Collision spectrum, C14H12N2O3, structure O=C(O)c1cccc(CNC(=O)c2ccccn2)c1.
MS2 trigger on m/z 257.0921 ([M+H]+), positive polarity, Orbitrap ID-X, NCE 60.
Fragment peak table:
77.038	7
79.054	36
89.038	11
91.054	13
95.049	26
96.044	14
107.049	28
135.044	100
